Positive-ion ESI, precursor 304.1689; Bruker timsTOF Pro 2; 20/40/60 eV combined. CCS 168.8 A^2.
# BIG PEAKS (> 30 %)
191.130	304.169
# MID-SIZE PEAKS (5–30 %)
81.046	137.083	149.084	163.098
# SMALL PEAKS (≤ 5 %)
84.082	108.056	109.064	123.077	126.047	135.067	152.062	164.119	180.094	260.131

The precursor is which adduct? [M+H]+
Neutral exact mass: 303.1608
Formula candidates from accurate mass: C13H25N3O3S (-0.1 ppm), C11H19F2N7O (-1.0 ppm), C14H18FN7 (+2.8 ppm), C18H22FNO2 (-6.0 ppm), C11H22FN7S (-8.3 ppm); 20 CHNOPSFCl formulas within 10 ppm
Which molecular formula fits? C14H18FN7
Elucidated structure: Fc1cc(NCC2CCCN2c2cc(NC)ncn2)ncn1
Give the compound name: 6-(2-{[(6-fluoropyrimidin-4-yl)amino]methyl}pyrrolidin-1-yl)-N-methylpyrimidin-4-amine
